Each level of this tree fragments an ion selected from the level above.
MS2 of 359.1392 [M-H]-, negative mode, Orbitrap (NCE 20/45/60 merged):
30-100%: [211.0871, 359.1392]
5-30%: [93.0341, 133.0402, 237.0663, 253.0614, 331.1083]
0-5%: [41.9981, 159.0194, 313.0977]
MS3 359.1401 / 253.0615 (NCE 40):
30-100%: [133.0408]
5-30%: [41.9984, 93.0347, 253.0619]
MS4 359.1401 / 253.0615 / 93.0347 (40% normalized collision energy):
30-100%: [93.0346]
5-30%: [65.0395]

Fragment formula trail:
C22H19N2O3-, minus C8H10 gives C14H9N2O3-, minus C8H4N2O2 gives C6H5O-
- Identify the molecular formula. C22H20N2O3
- Structure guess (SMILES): CCOc1ccccc1C(=O)Nc1cccc(NC(=O)c2ccccc2)c1
